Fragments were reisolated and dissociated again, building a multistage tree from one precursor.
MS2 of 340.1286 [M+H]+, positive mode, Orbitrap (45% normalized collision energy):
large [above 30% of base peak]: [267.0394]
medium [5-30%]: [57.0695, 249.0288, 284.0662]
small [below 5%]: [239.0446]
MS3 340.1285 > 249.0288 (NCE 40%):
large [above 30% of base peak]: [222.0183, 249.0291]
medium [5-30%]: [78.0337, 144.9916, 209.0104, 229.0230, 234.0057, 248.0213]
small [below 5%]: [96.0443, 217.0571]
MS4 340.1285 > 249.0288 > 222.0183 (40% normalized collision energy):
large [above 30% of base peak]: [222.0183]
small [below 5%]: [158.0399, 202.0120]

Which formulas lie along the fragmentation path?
C16H20F2N3OS+ -(C4H13NO)-> C12H7F2N2S+ -(CHN)-> C11H6F2NS+
- Which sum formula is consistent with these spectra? C16H19F2N3OS
- Inferred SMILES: CC(C)(C)NC(=O)C1CCN(c2nc3c(F)cc(F)cc3s2)C1
